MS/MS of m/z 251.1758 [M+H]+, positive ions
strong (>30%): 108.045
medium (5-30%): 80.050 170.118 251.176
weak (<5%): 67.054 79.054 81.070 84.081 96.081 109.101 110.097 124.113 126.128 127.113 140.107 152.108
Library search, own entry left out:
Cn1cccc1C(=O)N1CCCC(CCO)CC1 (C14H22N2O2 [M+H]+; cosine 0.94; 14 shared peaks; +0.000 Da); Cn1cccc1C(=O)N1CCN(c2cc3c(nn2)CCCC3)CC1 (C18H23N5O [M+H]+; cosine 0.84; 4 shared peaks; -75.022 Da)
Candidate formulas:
C14H22N2O2 (+1.6 ppm), C11H23FN2O3 (-3.0 ppm), C7H19FN8O (+7.7 ppm); 7 CHNOPSFCl formulas within 10 ppm
What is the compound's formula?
C14H22N2O2
Determine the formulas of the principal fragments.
170.118 C9H16NO2+, 152.108 C9H14NO+, 110.097 C7H12N+, 108.045 C6H6NO+, 80.050 C5H6N+
Detected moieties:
amide, alcohol, piperidine
Predicted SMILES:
CC(CO)C1CCN(C(=O)c2cccn2C)CC1
Instrument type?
Bruker timsTOF Pro 2
CE:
20/40/60 eV combined
CCS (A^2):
159.9
